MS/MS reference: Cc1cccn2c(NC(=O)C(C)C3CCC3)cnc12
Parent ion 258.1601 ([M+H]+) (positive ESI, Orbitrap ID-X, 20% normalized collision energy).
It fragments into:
above 30% of base peak: [258.160 [C15H20N3O+]]
5-30%: [83.085 [C6H11+],55.054 [C4H7+]]
below 5%: [148.087 [C8H10N3+]]
